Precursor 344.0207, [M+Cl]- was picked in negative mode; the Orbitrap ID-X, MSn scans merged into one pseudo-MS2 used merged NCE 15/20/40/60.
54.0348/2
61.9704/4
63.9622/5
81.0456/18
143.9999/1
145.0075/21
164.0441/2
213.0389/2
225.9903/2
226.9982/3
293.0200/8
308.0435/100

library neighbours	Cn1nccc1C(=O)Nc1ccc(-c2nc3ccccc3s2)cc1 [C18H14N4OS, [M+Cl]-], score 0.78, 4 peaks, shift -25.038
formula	C9H10F3N5O2S
precursor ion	C9H10ClF3N5O2S-
name	1-methyl-N-[1-methyl-3-(trifluoromethyl)-1H-pyrazol-4-yl]-1H-pyrazole-4-sulfonamide
smiles	FC(F)(F)c1nn(C)cc1NS(=O)(=O)c1cnn(C)c1
